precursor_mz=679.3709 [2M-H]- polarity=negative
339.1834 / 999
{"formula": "C19H24N4O2", "fragments": "339.1834 C19H23N4O2-", "instrument": "Bruker timsTOF Pro 2", "collision_energy": "20 eV", "ccs": "266.9"}
